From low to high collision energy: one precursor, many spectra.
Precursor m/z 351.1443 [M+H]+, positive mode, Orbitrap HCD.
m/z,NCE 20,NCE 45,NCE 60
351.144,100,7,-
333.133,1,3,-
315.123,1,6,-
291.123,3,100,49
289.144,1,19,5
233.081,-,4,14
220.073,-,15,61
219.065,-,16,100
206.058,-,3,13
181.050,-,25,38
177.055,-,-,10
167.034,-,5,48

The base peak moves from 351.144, C18H23O7+, at the lowest energy to 219.065, C12H11O4+, at the highest.
Q: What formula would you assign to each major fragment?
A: 291.123 C16H19O5+; 289.144 C17H21O4+; 233.081 C13H13O4+; 220.073 C12H12O4+; 219.065 C12H11O4+; 206.058 C11H10O4+
Q: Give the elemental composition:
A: C18H22O7
Q: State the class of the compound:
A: Organoheterocyclic compounds > Benzopyrans > 1-benzopyrans
Q: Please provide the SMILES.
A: COc1cc(OC)c2c(=O)cc(CC(O)CCCCC(=O)O)oc2c1
